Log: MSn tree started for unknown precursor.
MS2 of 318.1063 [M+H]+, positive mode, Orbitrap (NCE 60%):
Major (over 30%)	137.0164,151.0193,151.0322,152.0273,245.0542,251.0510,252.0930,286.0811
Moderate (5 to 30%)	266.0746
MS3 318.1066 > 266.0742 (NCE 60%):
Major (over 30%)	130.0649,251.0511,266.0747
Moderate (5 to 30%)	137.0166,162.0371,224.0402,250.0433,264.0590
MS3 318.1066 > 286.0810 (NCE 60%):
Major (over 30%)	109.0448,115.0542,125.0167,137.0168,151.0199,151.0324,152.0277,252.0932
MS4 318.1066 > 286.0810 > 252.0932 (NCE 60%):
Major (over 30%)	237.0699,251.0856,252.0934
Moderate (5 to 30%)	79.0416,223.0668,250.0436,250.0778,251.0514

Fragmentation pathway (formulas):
C16H17FN3OS+ -(CH5FO)-> C15H12N3S+
C16H17FN3OS+ -(CH4O)-> C15H13FN3S+ -(H2S)-> C15H11FN3+
Q: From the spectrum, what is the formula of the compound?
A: C16H16FN3OS
Q: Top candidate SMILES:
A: c1cccc(F)c1C(C)(CNc1nc2cnccc2s1)OC
